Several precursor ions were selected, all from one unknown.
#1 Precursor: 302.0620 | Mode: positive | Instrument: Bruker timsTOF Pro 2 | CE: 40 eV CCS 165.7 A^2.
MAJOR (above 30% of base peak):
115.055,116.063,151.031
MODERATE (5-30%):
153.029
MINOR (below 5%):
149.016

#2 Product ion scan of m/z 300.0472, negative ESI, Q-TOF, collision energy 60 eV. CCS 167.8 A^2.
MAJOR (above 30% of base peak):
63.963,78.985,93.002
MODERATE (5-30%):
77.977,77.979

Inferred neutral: 301.0547 from 302.0620 as [M+H]+; 301.0545 from 300.0472 as [M-H]-
Give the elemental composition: C13H16ClNO3S
Exercise: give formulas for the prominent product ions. from the [M+H]+ precursor, 151.031 C9H8Cl+, 116.063 C9H8+, 115.055 C9H7+
Report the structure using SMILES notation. CS(=O)(=O)CCNC(=O)C1(c2cccc(Cl)c2)CC1
